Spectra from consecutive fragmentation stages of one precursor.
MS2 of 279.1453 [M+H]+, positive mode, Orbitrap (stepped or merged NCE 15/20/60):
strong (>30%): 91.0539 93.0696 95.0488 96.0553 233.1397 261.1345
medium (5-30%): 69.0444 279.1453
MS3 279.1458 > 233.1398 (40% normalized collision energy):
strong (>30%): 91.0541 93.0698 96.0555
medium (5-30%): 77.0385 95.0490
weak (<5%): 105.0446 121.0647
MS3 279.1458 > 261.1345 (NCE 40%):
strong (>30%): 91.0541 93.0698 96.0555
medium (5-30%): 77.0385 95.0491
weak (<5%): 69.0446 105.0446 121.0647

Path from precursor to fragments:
C13H19N4O3+ -(CH2O2)-> C12H17N4O+
C13H19N4O3+ -(H2O)-> C13H17N4O2+
Question: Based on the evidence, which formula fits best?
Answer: C13H18N4O3
Question: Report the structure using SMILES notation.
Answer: Cn1ncc(CNC(=O)C2(C(=O)O)CC3(CCC3)C2)n1
